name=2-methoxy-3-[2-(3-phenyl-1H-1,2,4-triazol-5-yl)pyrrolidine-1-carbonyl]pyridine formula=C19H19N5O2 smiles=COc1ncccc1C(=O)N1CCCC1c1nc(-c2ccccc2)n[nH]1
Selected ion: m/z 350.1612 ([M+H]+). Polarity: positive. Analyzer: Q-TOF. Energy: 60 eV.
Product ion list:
MAJOR [30-100%]: [136.040 [C7H6NO2+],78.035 [C5H4N+]]
MODERATE [5-30%]: [80.050 [C5H6N+],108.045 [C6H6NO+],106.029 [C6H4NO+]]
MINOR [0-5%]: [104.050,198.103 [C12H12N3+],93.021,196.087 [C12H10N3+]]
